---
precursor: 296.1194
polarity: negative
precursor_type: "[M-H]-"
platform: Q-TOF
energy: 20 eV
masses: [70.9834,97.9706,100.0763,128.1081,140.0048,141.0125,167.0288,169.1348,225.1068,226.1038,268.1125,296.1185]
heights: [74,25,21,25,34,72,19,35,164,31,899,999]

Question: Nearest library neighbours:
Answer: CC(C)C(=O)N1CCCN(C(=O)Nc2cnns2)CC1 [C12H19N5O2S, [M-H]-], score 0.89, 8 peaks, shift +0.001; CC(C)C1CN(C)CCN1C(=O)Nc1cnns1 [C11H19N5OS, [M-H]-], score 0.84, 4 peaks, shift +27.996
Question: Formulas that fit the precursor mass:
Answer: C12H25ClNO3P (+2.1 ppm), C12H19N5O2S (+2.5 ppm), C10H24N3O3PS (-3.1 ppm), C14H17F2N3O2 (-7.4 ppm); 27 CHNOPSFCl formulas within 10 ppm
Question: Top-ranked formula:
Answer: C12H19N5O2S
Question: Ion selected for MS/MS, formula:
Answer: C12H18N5O2S-
Question: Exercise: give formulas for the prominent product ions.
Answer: 169.1348 C9H17N2O-
Question: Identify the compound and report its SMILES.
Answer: CC(C)(C)C(=O)N1CCN(C(=O)Nc2cnns2)CC1
